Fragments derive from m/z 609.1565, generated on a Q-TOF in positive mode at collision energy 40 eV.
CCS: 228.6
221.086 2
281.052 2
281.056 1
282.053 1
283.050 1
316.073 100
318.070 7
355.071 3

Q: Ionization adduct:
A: [2M+Na]+
Q: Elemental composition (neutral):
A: C13H15N3O3S
Q: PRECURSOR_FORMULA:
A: C26H30N6NaO6S2+
Q: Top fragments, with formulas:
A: 316.073 C13H15N3NaO3S+
